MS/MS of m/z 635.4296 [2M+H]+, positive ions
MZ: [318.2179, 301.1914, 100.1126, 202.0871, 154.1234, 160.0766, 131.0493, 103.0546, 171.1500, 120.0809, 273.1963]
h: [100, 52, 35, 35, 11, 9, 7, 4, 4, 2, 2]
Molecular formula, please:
C18H27N3O2
Enter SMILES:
CC1CCCN(C(=O)CCNC(=O)C(C)(N)c2ccccc2)C1
Instrument:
Bruker timsTOF Pro 2
Which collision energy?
stepped 20/40/60 eV
CCS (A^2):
260.7
